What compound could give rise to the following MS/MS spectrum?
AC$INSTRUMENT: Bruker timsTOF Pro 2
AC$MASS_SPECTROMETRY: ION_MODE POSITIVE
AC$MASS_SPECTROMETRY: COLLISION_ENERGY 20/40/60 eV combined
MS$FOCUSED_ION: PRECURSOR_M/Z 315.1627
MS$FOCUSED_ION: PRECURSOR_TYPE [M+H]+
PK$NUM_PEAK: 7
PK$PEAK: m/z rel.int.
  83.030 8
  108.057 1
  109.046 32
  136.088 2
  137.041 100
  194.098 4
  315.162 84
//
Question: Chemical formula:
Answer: C17H19FN4O
Question: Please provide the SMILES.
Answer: C1CN(c2ncccn2)CCCN1C(=O)c1cc(C)ccc1F
